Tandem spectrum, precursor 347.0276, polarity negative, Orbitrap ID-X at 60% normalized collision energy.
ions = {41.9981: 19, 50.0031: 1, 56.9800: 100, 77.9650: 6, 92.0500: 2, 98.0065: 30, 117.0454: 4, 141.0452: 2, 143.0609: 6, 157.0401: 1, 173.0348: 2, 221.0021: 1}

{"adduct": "[M-H]-", "formula": "C14H12N4O3S2", "rdbe": "11", "smiles": "N(C(=O)c1cnc(C)s1)S(=O)(=O)c1cnn(-c2ccccc2)c1"}
